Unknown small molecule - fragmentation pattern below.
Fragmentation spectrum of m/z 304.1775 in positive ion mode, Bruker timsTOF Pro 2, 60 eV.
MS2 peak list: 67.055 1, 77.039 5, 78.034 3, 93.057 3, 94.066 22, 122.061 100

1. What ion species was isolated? [M+H]+
2. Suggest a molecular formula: C15H21N5O2
3. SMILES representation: Cc1ccc(C(=O)N2CCCC(O)(Cn3ccnn3)C2)n1C
4. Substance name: 1-(1,5-dimethyl-1H-pyrrole-2-carbonyl)-3-[(1H-1,2,3-triazol-1-yl)methyl]piperidin-3-ol
